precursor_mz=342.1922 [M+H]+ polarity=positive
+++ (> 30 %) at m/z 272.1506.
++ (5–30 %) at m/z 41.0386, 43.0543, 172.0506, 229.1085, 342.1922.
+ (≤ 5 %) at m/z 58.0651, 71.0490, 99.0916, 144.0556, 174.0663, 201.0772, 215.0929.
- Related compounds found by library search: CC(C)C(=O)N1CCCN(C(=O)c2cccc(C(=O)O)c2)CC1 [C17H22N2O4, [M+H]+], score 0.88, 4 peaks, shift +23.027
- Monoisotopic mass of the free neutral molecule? 341.1852
- Candidate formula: C18H23N5O2
- Exercise: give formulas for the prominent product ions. 272.1506 C14H18N5O+, 229.1085 C12H13N4O+, 172.0506 C9H6N3O+, 43.0543 C3H7+, 41.0386 C3H5+
- Which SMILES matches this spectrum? CC(C)C(=O)N1CCCN(C(=O)c2ccnc(-n3ccnc3)c2)CC1
- Instrument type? Orbitrap ID-X
- CE: 45% (normalized)
